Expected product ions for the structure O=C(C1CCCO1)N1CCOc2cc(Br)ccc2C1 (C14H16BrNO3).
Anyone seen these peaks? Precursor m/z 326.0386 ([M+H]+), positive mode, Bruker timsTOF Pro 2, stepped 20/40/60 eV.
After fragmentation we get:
high [above 30% of base peak]:
142.087
mid [5-30%]:
71.051,140.072,228.001,326.039
low [below 5%]:
72.045
CCS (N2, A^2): 164.1
